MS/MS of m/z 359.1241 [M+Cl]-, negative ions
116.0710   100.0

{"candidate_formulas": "C13H20N6O4 (+0.3 ppm), C18H25FO2S (-3.8 ppm), C8H20F4N6O3 (+4.3 ppm), C12H24N2O8 (+4.4 ppm); 17 CHNOPSFCl formulas within 5 ppm", "formula": "C13H20N6O4", "class": "Organic acids and derivatives > Carboxylic acids and derivatives > Amino acids, peptides, and analogues", "smiles": "n1cn(COCCOC(=O)C(N)C(C)C)c2[nH]c(N)nc(=O)c12", "name": "Valacyclovir", "instrument": "Orbitrap ID-X", "collision_energy": "60% (normalized)"}
